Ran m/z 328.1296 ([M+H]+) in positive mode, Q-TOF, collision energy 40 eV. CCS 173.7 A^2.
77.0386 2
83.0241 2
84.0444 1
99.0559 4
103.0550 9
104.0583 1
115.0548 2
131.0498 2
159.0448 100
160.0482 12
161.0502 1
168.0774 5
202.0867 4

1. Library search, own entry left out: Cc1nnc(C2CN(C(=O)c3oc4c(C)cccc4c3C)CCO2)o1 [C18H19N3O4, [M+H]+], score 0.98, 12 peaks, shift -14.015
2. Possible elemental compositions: C17H17N3O4 (+1.3 ppm), C20H16F3N (-3.5 ppm), C11H19F2N3O6 (-5.7 ppm), C11H26N3O2PS2 (+5.9 ppm), C10H22FN5O2S2 (+7.4 ppm); 49 CHNOPSFCl formulas within 10 ppm
3. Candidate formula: C17H17N3O4
4. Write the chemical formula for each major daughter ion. 202.0867 C12H12NO2+; 168.0774 C7H10N3O2+; 159.0448 C10H7O2+; 103.0550 C8H7+; 99.0559 C4H7N2O+
5. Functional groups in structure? amide; benzene ring; morpholine; furan
6. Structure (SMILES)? Cc1nnc(C2CN(C(=O)c3oc4ccccc4c3C)CCO2)o1
